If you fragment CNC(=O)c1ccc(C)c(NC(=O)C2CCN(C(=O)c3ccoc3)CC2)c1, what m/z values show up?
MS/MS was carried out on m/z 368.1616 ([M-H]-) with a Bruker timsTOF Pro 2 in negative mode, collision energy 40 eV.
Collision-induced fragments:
163.088	999	C9H11N2O-
189.067	164	C10H9N2O2-
132.046	159	C8H6NO-
110.025	138	C5H4NO2-
178.087	102	C10H12NO2-
368.161	79	C20H22N3O4-
67.020	69	C4H3O-
106.066	59	C7H8N-
204.065	57	C11H10NO3-
257.129	46	C15H17N2O2-
176.072	42	C10H10NO2-
CCS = 198.8
